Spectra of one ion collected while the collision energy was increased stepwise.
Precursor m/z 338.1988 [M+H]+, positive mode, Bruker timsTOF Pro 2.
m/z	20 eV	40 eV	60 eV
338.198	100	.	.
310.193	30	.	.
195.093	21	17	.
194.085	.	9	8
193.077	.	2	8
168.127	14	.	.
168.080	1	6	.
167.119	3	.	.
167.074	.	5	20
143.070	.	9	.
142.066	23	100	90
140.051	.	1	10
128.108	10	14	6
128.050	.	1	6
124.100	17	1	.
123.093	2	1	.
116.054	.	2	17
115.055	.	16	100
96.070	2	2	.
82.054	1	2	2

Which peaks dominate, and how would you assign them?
142.066 C10H8N+; 140.051 C10H6N+; 128.108 C7H14NO+
Which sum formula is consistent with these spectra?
C19H23N5O
Top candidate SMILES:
CC1CN(Cc2cn(Cc3cnc4ccccc4c3)nn2)CC(C)O1
